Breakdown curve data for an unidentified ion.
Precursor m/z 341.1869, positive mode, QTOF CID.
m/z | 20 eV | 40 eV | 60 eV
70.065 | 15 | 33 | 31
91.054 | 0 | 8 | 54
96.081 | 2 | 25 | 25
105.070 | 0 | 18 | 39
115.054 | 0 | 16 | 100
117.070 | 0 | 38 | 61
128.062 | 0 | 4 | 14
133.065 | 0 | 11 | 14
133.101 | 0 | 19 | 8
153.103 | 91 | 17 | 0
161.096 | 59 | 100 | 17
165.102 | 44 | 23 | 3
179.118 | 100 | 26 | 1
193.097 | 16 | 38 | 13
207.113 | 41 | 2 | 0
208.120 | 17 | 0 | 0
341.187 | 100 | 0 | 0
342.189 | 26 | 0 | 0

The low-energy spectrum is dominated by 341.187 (C20H25N2O3+), the high-energy spectrum by 115.054 (C9H7+).
- What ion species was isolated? [M+H]+
- MS2 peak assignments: 207.113 C11H15N2O2+, 193.097 C10H13N2O2+, 179.118 C10H15N2O+, 165.102 C9H13N2O+, 161.096 C11H13O+, 153.103 C8H13N2O+, 133.101 C10H13+, 133.065 C9H9O+
- Chemical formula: C20H24N2O3
- SMILES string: Cc1cc(C2CCCN2C(=O)C(C)Oc2ccc3c(c2)CCC3)no1
